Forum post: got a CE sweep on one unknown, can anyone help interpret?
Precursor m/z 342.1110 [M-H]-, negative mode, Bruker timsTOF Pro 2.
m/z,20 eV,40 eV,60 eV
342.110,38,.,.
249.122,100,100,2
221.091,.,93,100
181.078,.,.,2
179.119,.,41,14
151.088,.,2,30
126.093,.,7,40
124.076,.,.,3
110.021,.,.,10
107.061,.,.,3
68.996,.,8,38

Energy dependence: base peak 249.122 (C11H16F3N2O-) at low CE -> 221.091 (C9H12F3N2O-) at high CE.
Fragment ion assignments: 249.122 C11H16F3N2O-, 221.091 C9H12F3N2O-, 179.119 C10H15N2O-, 126.093 C7H12NO-, 68.996 CF3-
Composition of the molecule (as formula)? C12H20F3N3O3S
Name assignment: 1-(methylsulfamoyl)-N-[1-(trifluoromethyl)cyclobutyl]piperidine-4-carboxamide
Suggested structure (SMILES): CNS(=O)(=O)N1CCC(C(=O)NC2(C(F)(F)F)CCC2)CC1
